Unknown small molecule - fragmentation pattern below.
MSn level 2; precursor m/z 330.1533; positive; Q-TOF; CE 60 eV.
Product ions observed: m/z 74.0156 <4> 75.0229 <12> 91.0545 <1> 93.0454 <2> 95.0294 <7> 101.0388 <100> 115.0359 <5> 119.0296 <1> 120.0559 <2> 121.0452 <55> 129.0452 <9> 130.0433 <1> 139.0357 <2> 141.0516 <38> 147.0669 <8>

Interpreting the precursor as [M+H]+ gives M = 330.1533 - 1.0073, i.e. 329.1460 Da.
41 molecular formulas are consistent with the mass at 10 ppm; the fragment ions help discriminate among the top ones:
C14H18F3N5O -1.0 ppm, 99%
C17H17F2N5 +2.5 ppm, 99%
C14H21F2N5S -7.7 ppm, 99%
Candidate C17H17F2N5 preferred (+2.5 ppm, RDBE 11); candidates such as C14H18F3N5O achieve the same coverage only with more heteroatom kinds.
MS2 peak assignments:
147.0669 C7H7N4+, loss of C10H11F2N
141.0516 C8H7F2+, loss of C9H11N5
129.0452 C8H5N2+, loss of C9H13F2N3
121.0452 C8H6F+, loss of C9H12FN5
115.0359 C6H5F2+, loss of C11H13N5
101.0388 C8H5+, loss of C9H13F2N5
95.0294 C6H4F+, loss of C11H14FN5
75.0229 C6H3+, loss of C11H15F2N5
Solution: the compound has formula C17H17F2N5 and SMILES c1cnc(C#N)c(N2CCN(C(C)c3ccc(F)cc3F)CC2)n1.
